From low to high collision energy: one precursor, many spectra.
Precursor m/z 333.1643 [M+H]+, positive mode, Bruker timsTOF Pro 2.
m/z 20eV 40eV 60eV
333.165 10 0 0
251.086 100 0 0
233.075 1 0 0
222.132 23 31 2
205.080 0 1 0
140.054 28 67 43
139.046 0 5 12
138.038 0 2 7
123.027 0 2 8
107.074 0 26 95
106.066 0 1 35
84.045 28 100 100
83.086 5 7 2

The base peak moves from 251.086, C12H15N2O2S+, at the lowest energy to 84.045, C4H6NO+, at the highest.
Product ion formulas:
251.086 C12H15N2O2S+; 222.132 C13H20NS+; 140.054 C7H10NS+; 139.046 C7H9NS+; 107.074 C7H9N+; 106.066 C7H8N+; 84.045 C4H6NO+
Which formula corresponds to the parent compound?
C18H24N2O2S
SMILES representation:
Cc1cc(SC2CCCCC2)ccc1NC(=O)C1CCC(=O)N1
So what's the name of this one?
(2R)-N-[4-(cyclohexylsulfanyl)-2-methylphenyl]-5-oxopyrrolidine-2-carboxamide
